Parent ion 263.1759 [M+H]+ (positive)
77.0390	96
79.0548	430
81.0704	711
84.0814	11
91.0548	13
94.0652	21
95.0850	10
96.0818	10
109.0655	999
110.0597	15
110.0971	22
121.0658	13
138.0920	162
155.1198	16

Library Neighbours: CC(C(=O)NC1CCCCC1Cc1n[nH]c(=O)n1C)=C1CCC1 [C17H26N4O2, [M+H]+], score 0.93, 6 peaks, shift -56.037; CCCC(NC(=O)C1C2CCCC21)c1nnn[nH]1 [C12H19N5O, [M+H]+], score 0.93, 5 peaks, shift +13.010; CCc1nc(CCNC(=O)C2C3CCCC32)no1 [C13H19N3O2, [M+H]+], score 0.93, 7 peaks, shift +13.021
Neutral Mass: 262.1681
Candidate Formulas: C15H22N2O2 (+1.9 ppm), C13H27O3P (-4.4 ppm), C10H23ClN6 (+5.2 ppm); 7 CHNOPSFCl formulas within 10 ppm
Formula: C15H22N2O2
Fragments: 138.0920 C8H12NO+, 109.0655 C7H9O+, 81.0704 C6H9+, 79.0548 C6H7+, 77.0390 C6H5+
Smiles: O=C1CCC(NC(=O)C2C3CCCC32)C2(CCC2)N1
Instrument: Bruker timsTOF Pro 2
Collision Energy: 40 eV
Ccs: 166.8
